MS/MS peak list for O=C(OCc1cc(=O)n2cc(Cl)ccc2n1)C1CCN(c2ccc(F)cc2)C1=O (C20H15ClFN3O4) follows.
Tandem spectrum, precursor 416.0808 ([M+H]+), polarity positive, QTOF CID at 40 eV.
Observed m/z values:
* '211.0273','100'
* '206.0615','62'
* '193.0166','69'
* '178.0667','44'
* '165.0217','18'
* '150.0717','7'
* '122.0406','5'
CCS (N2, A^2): 193.0
